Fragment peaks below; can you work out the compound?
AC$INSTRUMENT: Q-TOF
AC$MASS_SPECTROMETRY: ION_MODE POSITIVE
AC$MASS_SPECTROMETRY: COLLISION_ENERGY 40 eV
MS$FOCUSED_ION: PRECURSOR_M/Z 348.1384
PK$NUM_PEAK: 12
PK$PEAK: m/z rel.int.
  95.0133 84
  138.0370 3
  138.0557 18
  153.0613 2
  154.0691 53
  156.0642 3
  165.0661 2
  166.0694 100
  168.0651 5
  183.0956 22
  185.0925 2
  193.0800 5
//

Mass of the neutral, [M+H]+ basis: 348.1384 - 1.0073 = 347.1311 Da
Formula: C17H21N3O3S, +2.2 ppm, RDBE 9 (one of 72 candidates at 10 ppm).
Proposed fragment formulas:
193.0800 C10H13N2S+, loss of C7H9NO3
183.0956 C9H15N2S+, loss of C8H7NO3
168.0651 C8H10NO3+, loss of C9H12N2S
166.0694 C9H12NS+, loss of C8H10N2O3
154.0691 C8H12NS+, loss of C9H10N2O3
138.0557 C7H8NO2+, loss of C10H14N2OS
95.0133 C5H3O2+, loss of C12H19N3OS
Everything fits CC(NC(=O)c1ccoc1)C(=O)NCCc1nc2c(s1)CCCC2, a C17H21N3O3S molecule.
